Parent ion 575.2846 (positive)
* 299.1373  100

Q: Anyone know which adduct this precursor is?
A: [2M+Na]+
Q: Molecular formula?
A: C15H20N2O3
Q: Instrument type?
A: Bruker timsTOF Pro 2
Q: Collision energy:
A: stepped 20/40/60 eV
Q: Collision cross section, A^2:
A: 246.1
